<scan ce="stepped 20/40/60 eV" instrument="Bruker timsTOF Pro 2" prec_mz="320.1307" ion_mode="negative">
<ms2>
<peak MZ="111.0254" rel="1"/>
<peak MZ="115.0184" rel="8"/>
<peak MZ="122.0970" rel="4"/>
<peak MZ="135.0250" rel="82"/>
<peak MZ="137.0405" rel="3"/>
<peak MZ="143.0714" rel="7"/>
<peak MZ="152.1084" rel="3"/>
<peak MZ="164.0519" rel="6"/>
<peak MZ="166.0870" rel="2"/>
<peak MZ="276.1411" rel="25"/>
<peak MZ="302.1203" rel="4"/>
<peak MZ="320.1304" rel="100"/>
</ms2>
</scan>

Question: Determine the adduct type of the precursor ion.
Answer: [M-H]-
Question: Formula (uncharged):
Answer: C17H20FNO4
Question: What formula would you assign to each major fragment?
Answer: 276.1411 C16H19FNO2-; 164.0519 C9H7FNO-; 143.0714 C7H11O3-; 135.0250 C8H4FO-; 115.0184 C8H3O-
Question: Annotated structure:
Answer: C1CC(C(CNCc2cc3cc(F)ccc3o2)C(=O)O)CCO1
